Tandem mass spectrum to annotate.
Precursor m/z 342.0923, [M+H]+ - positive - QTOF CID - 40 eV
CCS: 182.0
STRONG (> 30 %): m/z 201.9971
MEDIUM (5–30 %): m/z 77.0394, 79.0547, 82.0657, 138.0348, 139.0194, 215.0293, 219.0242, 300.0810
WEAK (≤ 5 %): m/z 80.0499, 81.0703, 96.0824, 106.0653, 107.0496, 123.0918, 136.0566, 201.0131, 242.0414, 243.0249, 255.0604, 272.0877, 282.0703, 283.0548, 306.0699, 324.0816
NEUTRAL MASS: 341.0846
PRECURSOR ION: C14H17FN3O4S+
FORMULA: C14H16FN3O4S
GROUPS: amide; lactam; sulfonamide; benzene ring; pyrrolidine; aryl fluoride
NAME: 3-fluoro-4-{4-oxo-3,9-diazabicyclo[4.2.1]nonane-9-carbonyl}benzene-1-sulfonamide
SMILES: NS(=O)(=O)c1ccc(C(=O)N2C3CCC2CC(=O)NC3)c(F)c1
